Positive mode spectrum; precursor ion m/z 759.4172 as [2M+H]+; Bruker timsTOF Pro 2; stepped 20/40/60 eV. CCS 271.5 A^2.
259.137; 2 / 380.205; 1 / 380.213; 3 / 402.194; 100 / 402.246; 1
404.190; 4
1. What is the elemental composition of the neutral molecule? C18H29N5O2S
